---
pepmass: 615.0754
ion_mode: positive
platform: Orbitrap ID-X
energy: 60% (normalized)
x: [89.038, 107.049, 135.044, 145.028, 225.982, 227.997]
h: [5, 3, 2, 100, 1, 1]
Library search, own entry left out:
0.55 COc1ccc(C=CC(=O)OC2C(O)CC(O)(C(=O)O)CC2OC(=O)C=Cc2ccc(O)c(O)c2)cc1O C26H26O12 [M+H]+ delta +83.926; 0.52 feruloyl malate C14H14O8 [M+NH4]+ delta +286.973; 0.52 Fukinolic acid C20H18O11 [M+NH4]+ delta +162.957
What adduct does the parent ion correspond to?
[M+H]+
Candidate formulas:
C29H24Cl2N2O7S (0.0 ppm), C30H21F3O7S2 (+0.1 ppm), C17H12F6N10O9 (-1.9 ppm), C24H24ClFN4O8S2 (-4.4 ppm); 583 CHNOPSFCl formulas within 5 ppm
Formula:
C29H24Cl2N2O7S
Parent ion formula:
C29H25Cl2N2O7S+
Major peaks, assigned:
89.038 C7H5+
Structure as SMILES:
CS(=O)(=O)c1cccc(CC(NC(=O)c2c(Cl)cc3c(c2Cl)CCN(C(=O)c2ccc4ccoc4c2)C3)C(=O)O)c1
What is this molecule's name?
Lifitegrast
